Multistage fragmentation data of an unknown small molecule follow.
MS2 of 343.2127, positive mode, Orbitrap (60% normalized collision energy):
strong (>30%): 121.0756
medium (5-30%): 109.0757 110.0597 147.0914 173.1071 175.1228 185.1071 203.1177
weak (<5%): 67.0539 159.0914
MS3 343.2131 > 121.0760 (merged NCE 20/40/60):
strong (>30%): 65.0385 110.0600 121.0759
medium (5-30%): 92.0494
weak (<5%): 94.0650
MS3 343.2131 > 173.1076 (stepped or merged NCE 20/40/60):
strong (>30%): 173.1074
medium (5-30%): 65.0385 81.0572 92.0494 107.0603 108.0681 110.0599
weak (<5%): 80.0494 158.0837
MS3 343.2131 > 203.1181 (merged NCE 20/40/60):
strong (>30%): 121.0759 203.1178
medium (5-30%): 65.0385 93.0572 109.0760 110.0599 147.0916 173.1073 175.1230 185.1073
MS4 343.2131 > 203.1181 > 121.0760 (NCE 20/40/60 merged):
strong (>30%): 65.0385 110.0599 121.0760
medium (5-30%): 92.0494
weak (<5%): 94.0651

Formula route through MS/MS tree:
C19H27N4O2+ -(C12H18N2O2)-> C7H9N2+
C19H27N4O2+ -(C8H14N2O2)-> C11H13N2+
C19H27N4O2+ -(C7H12N2O)-> C12H15N2O+ -(C5H6O)-> C7H9N2+
Which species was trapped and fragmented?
[M+H]+
Q: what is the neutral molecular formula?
C19H26N4O2
Inferred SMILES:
Cc1ccc(N2CCC(C(=O)N3CCN(C4CC4)C(=O)C3)CC2)nc1
